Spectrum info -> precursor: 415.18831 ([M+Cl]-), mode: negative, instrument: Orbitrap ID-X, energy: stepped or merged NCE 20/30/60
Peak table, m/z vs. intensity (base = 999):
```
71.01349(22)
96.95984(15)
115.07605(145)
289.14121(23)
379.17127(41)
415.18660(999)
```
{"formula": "C21H32O6", "fragments": "115.07605 C6H11O2-", "rdbe": "6", "smiles": "CCCCCC(=O)OC1C=C2C(=O)OCC2(O)C2(C)CCC(O)C(C)(C)C12"}
